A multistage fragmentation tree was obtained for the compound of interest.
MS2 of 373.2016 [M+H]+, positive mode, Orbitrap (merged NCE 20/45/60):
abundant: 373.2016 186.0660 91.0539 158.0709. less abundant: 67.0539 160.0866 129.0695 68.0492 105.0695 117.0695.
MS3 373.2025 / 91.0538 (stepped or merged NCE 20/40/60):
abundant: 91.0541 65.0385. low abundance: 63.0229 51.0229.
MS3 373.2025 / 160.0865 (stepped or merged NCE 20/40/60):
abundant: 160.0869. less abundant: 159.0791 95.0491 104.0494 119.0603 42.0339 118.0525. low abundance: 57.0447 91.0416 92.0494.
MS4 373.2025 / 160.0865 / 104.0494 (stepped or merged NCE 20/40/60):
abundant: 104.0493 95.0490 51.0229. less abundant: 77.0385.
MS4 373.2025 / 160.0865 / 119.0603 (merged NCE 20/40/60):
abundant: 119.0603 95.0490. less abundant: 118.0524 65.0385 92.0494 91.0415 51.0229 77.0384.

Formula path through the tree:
C23H25N4O+, minus C16H18N4O gives C7H7+
C23H25N4O+, minus C14H15NO gives C9H10N3+, minus C2H4N2 gives C7H6N+
C23H25N4O+, minus C14H15NO gives C9H10N3+, minus C2H3N gives C7H7N2+
Question: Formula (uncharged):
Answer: C23H24N4O
Question: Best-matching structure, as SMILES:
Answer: Cc1nc(-c2ccc(C(=O)N3C4CCC3CC(c3ccccc3)C4)cc2)n[nH]1
